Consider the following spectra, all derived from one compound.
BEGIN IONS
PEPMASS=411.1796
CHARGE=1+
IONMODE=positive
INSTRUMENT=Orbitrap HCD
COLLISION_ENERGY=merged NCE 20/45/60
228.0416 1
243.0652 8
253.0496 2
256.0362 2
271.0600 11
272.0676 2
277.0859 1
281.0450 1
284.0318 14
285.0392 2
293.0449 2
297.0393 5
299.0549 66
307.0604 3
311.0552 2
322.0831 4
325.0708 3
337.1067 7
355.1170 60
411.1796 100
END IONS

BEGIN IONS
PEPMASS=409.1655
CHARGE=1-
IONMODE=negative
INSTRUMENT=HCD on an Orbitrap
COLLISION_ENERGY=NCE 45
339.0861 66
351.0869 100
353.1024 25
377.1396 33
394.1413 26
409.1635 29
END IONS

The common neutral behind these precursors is 410.1723 from 411.1796 as [M+H]+, 410.1728 from 409.1655 as [M-H]-.
FORMULA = C24H26O6
FRAGMENTS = from the [M+H]+ precursor, 355.1170 C20H19O6+, 299.0549 C16H11O6+, 284.0318 C15H8O6+, 271.0600 C15H11O5+, 243.0652 C14H11O4+
CLASS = Organoheterocyclic compounds / Benzopyrans
SMILES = COc1c(O)cc2oc3cc4c(c(O)c3c(=O)c2c1CC=C(C)C)CCC(C)(C)O4
NAME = 3-isomangostin
